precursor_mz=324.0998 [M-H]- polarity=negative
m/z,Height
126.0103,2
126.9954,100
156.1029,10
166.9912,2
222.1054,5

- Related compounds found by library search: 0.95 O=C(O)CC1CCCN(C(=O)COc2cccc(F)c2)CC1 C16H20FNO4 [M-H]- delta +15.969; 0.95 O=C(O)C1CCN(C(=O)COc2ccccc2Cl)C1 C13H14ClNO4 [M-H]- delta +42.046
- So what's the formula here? C16H20ClNO4
- Which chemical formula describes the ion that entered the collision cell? C16H19ClNO4-
- Predicted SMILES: O=C(O)CC1CCCN(C(=O)COc2ccc(Cl)cc2)CC1
- Instrument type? Bruker timsTOF Pro 2
- Which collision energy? 40 eV
- Collision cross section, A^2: 186.9
